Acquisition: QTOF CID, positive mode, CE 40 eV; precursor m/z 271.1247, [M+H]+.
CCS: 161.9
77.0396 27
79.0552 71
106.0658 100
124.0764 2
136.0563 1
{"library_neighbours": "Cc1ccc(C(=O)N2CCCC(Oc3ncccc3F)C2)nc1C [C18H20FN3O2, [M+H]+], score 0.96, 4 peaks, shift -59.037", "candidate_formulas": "C16H15FN2O (+2.2 ppm), C19H14N2 (+6.4 ppm), C12H21ClF2O2 (-8.8 ppm); 23 CHNOPSFCl formulas within 10 ppm", "formula": "C16H15FN2O", "precursor_ion": "C16H16FN2O+", "smiles": "CCc1cccc(C(=O)N2CCc3cc(F)ccc32)n1"}
